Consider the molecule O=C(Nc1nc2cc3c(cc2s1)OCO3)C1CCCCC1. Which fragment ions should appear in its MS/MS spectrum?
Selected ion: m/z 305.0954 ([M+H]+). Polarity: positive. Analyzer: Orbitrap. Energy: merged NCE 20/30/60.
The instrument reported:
**big peaks, 30-100%** 83.0854, 195.0223, 305.0954
**mid-size peaks, 5-30%** 55.0541, 137.0166, 165.0116
